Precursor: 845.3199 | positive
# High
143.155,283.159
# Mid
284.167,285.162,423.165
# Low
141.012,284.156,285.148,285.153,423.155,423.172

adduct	[2M+H]+
neutral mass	422.1559
formula	C18H26N6O2S2
precursor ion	C36H53N12O4S4+
fragments	283.159 C13H23N4OS+; 143.155 C8H19N2+
smiles	Cc1cnc(NC(=O)NCC2CCCC(CNC(=O)Nc3ncc(C)s3)C2)s1
instrument	Bruker timsTOF Pro 2
collision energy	40 eV
ccs	280.2
